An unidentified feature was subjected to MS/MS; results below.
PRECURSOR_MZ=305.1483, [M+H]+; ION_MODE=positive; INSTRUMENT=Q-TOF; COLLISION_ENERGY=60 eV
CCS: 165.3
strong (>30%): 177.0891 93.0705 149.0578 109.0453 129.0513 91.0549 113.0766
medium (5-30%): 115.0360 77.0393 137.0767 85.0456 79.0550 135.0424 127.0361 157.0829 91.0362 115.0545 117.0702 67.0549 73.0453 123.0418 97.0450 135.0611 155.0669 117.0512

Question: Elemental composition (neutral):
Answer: C14H19F3N2O2
Question: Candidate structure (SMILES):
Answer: NC(=O)C1(C(=O)N2C3CCC2CC(CC(F)(F)F)C3)CC1
